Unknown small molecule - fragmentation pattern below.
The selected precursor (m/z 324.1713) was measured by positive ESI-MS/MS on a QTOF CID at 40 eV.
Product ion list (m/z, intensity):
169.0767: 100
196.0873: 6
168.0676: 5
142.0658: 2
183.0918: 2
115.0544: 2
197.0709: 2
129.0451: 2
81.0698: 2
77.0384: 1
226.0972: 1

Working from [M+H]+: M = 324.1713 - 1.0073 = 323.1640 Da.
Note: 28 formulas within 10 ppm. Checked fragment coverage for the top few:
C19H21N3O2 +2.0 ppm, 100%
C17H26NO3P -3.1 ppm, 98%
C12H18FN9O +6.8 ppm, 95%
C17H20F3N3 +9.6 ppm, 94%
Fragment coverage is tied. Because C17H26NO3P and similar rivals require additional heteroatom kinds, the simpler C19H21N3O2 is chosen (+2.0 ppm; RDBE 11).
Given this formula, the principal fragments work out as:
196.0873 C12H10N3+, loss of C7H12O2
169.0767 C11H9N2+, loss of C8H13NO2
168.0676 C11H8N2+, loss of C8H14NO2
Fragments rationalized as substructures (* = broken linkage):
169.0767 *c1nc2ccccc2nc1C1CC1
168.0676 *c1nc2ccccc2nc1C1CC1
Compound: 2-cyclopropyl-3-[3-(oxolan-3-yl)azetidine-1-carbonyl]quinoxaline. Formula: C19H21N3O2. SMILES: O=C(c1nc2ccccc2nc1C1CC1)N1CC(C2CCOC2)C1.
